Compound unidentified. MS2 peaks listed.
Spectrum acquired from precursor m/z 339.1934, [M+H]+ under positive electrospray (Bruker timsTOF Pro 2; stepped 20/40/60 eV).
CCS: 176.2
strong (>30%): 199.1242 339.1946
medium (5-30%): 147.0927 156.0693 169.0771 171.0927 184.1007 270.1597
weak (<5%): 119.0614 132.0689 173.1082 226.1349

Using [M+H]+, the arithmetic 339.1934 - 1.0073 gives 338.1861 Da for M.
10 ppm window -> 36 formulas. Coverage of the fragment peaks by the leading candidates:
C15H23FN6O2 -1.6 ppm, 84%
C18H22N6O +1.8 ppm, 100%
C16H27N4O2P -3.1 ppm, 84%
Fragments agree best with C18H22N6O, which has 11 rings plus double bonds and a +1.8 ppm error.
Major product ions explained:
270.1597 C16H20N3O+, loss of C2H3N3
199.1242 C13H15N2+, loss of C5H8N4O
184.1007 C12H12N2+, loss of C6H11N4O
171.0927 C11H11N2+, loss of C7H12N4O
169.0771 C11H9N2+, loss of C7H14N4O
156.0693 C10H8N2+, loss of C8H15N4O
147.0927 C9H11N2+, loss of C9H12N4O
Bond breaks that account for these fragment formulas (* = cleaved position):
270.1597 *C(C)C(=O)N1CCCC1c1nc2ccccc2n1CC
199.1242 *CCCC(*)c1nc2ccccc2n1CC
184.1007 *CCC(*)c1nc2ccccc2n1CC
171.0927 *CC(*)c1nc2ccccc2n1CC
The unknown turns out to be 1-[2-(1-ethyl-1H-1,3-benzodiazol-2-yl)pyrrolidin-1-yl]-2-(1H-1,2,4-triazol-1-yl)propan-1-one; its formula is C18H22N6O and its SMILES is CCn1c(C2CCCN2C(=O)C(C)n2cncn2)nc2ccccc21.
